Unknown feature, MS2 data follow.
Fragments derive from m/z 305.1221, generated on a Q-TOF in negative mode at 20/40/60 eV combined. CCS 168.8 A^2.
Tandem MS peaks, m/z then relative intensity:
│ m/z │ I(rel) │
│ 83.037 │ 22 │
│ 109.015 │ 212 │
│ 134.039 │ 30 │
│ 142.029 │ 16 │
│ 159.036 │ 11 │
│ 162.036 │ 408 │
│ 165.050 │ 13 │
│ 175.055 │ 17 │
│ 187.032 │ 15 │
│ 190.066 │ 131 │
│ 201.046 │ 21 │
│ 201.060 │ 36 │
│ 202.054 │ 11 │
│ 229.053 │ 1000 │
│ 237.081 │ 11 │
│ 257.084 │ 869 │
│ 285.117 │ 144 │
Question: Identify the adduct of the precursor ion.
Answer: [M-H]-
Question: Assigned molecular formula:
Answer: C15H16F2N4O
Question: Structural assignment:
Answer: C1(C(=O)Nc2nncn2CC)(c2ccc(F)cc2F)CCC1
